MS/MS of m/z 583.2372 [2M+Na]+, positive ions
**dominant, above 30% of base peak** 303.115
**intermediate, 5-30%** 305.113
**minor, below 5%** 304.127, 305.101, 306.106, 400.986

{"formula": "C14H20N2O2S", "instrument": "Bruker timsTOF Pro 2", "collision_energy": "stepped 20/40/60 eV"}
